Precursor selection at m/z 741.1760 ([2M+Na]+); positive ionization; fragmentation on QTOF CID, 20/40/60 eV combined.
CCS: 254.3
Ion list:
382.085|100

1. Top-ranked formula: C17H17N3O4S
